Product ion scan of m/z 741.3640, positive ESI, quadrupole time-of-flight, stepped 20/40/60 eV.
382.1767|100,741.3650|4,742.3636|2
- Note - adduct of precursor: [2M+Na]+
- Neutral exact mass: 359.1870
- Which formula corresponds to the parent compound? C17H22FN7O
